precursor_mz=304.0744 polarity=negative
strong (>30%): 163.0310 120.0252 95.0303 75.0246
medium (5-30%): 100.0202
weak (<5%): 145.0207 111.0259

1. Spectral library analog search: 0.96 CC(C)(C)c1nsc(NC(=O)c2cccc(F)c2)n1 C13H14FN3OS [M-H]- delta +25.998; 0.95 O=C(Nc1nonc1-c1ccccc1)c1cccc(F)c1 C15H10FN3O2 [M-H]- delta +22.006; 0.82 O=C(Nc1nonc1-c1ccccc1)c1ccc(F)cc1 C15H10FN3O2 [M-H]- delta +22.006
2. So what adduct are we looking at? [M-H]-
3. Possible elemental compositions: C16H16ClNO3 (-0.6 ppm), C14H12FN3O4 (+1.6 ppm), C10H11N9OS (+3.1 ppm), C14H13ClFN5 (-8.8 ppm); 55 CHNOPSFCl formulas within 10 ppm
4. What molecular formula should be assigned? C14H12FN3O4
5. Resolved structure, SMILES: O=C(NC1CC(C(=O)O)C1)c1noc(-c2cccc(F)c2)n1
6. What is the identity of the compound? (1r,3r)-3-[5-(3-fluorophenyl)-1,2,4-oxadiazole-3-amido]cyclobutane-1-carboxylic acid
7. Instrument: Bruker timsTOF Pro 2
8. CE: 60 eV
9. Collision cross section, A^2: 185.6
